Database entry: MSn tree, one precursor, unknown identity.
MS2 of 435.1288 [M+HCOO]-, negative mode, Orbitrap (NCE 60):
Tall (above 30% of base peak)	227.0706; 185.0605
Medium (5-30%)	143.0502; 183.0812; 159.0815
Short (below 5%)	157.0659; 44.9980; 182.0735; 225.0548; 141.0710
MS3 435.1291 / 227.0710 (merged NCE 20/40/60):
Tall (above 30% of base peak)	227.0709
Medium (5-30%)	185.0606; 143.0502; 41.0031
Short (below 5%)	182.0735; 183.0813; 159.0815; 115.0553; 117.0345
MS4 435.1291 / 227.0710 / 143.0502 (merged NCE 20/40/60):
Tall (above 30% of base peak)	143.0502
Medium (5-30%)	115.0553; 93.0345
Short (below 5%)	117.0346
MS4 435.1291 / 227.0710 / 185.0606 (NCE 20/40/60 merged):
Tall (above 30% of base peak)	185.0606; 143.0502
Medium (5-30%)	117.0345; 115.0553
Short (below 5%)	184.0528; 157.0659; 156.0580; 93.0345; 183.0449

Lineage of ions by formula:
C21H23O10-, minus C7H12O7 gives C14H11O3-, minus C4H4O2 gives C10H7O-
C21H23O10-, minus C7H12O7 gives C14H11O3-, minus C2H2O gives C12H9O2-
Formula: C20H22O8
Class: Phenylpropanoids and polyketides > Stilbenes > Stilbene glycosides
Name: Resveratrol 3-Glucoside
Smiles: OCC1OC(Oc2cc(O)cc(C=Cc3ccc(O)cc3)c2)C(O)C(O)C1O
